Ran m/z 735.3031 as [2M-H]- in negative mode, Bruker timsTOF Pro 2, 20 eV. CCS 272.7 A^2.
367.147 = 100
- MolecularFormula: C18H22F2N2O4
